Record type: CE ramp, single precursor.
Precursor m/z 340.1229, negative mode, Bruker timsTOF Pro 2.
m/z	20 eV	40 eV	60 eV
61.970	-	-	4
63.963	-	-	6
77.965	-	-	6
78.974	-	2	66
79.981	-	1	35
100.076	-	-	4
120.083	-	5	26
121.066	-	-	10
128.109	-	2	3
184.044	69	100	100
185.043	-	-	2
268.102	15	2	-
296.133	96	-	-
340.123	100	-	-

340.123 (C16H22NO5S-) dominates at low energy and 184.044 (C8H10NO2S-) at high energy.
What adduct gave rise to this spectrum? [M-H]-. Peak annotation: 296.133 C15H22NO3S-; 268.102 C13H18NO3S-; 184.044 C8H10NO2S-; 121.066 C8H9O-; 79.981 H2NO2S-; 78.974 HNO2S-. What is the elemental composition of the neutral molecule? C16H23NO5S. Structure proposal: Cc1ccc(S(=O)(=O)NCCCC2(O)CCC2)c(C)c1C(=O)O. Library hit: 3-{[3-(1-hydroxycyclobutyl)propyl]sulfamoyl}-2,6-dimethylbenzoic acid.
